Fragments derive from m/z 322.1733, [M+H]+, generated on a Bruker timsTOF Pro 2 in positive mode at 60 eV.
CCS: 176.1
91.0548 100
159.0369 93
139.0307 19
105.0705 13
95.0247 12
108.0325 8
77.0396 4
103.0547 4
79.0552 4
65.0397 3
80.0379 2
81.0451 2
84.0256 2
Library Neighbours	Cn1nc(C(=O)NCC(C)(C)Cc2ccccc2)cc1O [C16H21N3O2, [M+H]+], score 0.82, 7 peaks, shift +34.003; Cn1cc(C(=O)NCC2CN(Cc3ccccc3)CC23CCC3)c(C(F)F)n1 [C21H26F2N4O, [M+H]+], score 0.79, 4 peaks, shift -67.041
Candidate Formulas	C12H19N9O2 (-0.5 ppm), C17H21F2N3O (+2.4 ppm), C15H26F2NO2P (-2.8 ppm), C7H22F3N9S (-3.3 ppm), C14H28ClN3OS (+5.8 ppm); 24 CHNOPSFCl formulas within 10 ppm
Formula	C17H21F2N3O
Fragments	159.0369 C6H5F2N2O+; 139.0307 C6H4FN2O+; 108.0325 C5H4N2O+; 103.0547 C8H7+; 95.0247 C4H3N2O+
Smiles	CC(C)C(CNC(=O)c1ccn(CC(F)F)n1)c1ccccc1
